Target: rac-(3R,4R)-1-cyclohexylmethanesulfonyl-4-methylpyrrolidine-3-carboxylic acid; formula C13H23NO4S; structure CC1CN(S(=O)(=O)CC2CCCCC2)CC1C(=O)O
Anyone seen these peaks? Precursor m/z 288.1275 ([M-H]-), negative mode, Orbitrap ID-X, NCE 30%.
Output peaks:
>30%: m/z 244.1372
5-30%: m/z 128.0713, 148.0434, 176.0746, 288.1272
